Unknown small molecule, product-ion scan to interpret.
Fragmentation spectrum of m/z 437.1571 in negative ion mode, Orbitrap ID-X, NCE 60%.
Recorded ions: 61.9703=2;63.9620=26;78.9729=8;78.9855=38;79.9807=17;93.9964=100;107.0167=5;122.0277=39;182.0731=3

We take [M-H]-, so the intact neutral weighs 437.1571 + 1.0073 = 438.1644 Da.
We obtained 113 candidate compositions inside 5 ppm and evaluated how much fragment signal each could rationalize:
C13H26N8O7S -0.3 ppm, 100%
C21H30N2O4S2 -0.7 ppm, 100%
C15H29F3N2O7S -0.9 ppm, 100%
C19H24F2N6O2S -1.3 ppm, 100%
Both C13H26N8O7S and C21H30N2O4S2 rationalize the MS/MS pattern to the same extent, and the correct formula is C21H30N2O4S2 (-0.7 ppm, RDBE 8).
Interpretation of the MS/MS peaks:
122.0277 C3H8NO2S-, loss of C18H21NO2S
107.0167 C3H7O2S-, loss of C18H22N2O2S
93.9964 CH4NO2S-, loss of C20H25NO2S
79.9807 H2NO2S-, loss of C21H27NO2S
78.9855 CH3O2S-, loss of C20H26N2O2S
78.9729 HNO2S-, loss of C21H28NO2S
63.9620 O2S-, loss of C21H29N2O2S
Everything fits Mibampator, C21H30N2O4S2, SMILES CC(CNS(=O)(=O)C(C)C)c1ccc(-c2ccc(CCNS(C)(=O)=O)cc2)cc1.
